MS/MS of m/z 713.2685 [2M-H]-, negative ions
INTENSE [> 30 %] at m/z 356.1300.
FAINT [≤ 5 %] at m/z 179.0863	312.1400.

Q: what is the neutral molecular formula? C20H20FNO4
Formula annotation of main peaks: 356.1300 C20H19FNO4-
How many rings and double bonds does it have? 11
Annotated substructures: carboxylic acid; amide; benzene ring; aryl fluoride
Compound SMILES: O=C(O)c1cccc(CNC(=O)C2(c3ccc(F)cc3)CCOCC2)c1
MS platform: Bruker timsTOF Pro 2
Which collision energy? 40 eV
Collision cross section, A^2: 259.3
